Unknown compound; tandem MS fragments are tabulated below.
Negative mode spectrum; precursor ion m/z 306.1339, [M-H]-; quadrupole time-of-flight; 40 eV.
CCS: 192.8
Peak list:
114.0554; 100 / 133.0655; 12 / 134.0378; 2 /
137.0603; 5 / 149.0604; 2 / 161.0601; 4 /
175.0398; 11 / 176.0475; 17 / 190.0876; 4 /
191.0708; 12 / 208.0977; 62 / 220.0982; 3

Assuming [M-H]-, subtracting the adduct gives 306.1339 + 1.0073 = 307.1412 Da for the neutral.
formula_candidates=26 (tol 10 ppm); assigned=C16H21NO5; error=-2.6 ppm; rdbe=7
Taking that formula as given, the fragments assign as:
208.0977 C11H14NO3-, loss of C5H6O2
191.0708 C11H11O3-, loss of C5H9NO2
176.0475 C10H8O3-, loss of C6H12NO2
175.0398 C10H7O3-, loss of C6H13NO2
137.0603 C8H9O2-, loss of C8H11NO3
133.0655 C9H9O-, loss of C7H11NO4
114.0554 C5H8NO2-, loss of C11H12O3
Parts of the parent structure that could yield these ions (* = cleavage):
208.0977 *N(*)C(=O)CCc1cc(OC)cc(OC)c1
191.0708 *C(=O)CCc1cc(OC)cc(OC)c1
137.0603 *c1cc(OC)cc(OC)c1
114.0554 *N1CCC(C(=O)O)C1
Assigned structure COc1cc(CCC(=O)N2CCC(C(=O)O)C2)cc(OC)c1; molecular formula C16H21NO5.
